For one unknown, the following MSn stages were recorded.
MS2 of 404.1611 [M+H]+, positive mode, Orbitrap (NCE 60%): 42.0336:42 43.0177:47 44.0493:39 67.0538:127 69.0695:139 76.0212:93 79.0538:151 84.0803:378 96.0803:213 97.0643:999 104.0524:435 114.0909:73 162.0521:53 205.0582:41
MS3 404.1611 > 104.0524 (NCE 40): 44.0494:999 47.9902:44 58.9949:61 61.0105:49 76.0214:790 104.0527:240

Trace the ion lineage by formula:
C18H25F3N3O2S+ -(C14H15F3N2O2)-> C4H10NS+
Molecular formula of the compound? C18H24F3N3O2S. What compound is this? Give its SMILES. O=C(NCC1(N2CCSCC2)CCOCC1)Nc1cccc(C(F)(F)F)c1.
